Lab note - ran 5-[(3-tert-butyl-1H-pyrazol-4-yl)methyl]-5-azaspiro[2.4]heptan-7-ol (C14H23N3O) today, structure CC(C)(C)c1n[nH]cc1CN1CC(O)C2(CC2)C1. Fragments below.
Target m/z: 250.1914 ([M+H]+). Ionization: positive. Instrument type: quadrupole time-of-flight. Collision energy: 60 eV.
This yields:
Intense (> 30 %): 121.0763 [C7H9N2+]; 122.0841 [C7H10N2+]
Moderate (5–30 %): 80.0501 [C5H6N+]; 83.0609 [C4H7N2+]; 94.0655 [C6H8N+]; 95.0614; 107.0607 [C6H7N2+]
